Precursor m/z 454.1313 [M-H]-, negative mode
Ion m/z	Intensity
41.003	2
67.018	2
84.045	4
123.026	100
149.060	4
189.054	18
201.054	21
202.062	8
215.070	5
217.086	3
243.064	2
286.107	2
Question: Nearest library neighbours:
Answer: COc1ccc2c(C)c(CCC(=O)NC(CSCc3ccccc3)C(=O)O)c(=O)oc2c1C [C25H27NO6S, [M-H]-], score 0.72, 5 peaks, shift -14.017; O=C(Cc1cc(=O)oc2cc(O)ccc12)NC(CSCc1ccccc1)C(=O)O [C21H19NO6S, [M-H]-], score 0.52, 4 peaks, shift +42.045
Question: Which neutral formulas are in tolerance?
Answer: C11H30ClN7O6S2 (-0.4 ppm), C18H29ClF2N3O2PS (+2.4 ppm), C24H25NO6S (-3.7 ppm), C19H24Cl2FN7O (-3.9 ppm); 130 CHNOPSFCl formulas within 5 ppm
Question: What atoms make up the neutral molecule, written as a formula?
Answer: C24H25NO6S
Question: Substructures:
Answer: carboxylic acid; amide; phenol; thioether; benzene ring
Question: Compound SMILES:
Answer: N(C(=O)CCc1c(C)c2ccc(O)c(C)c2oc1=O)C(CSCc1ccccc1)C(=O)O
Question: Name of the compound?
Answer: EiM07-29140
Question: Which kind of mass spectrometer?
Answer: Orbitrap ID-X
Question: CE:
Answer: NCE 60
